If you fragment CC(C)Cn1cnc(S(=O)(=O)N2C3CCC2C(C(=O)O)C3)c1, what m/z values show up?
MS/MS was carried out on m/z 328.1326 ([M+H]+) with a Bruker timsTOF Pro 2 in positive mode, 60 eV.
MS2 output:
77.040; 100.0 (C6H5+)
130.992; 58.0 (C3H3N2O2S+)
79.055; 55.2 (C6H7+)
80.050; 36.4 (C5H6N+)
187.054; 21.8 (C7H11N2O2S+)
94.066; 21.0 (C6H8N+)
87.002; 15.1 (C2H3N2S+)
96.081; 12.5 (C6H10N+)
CCS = 173.4
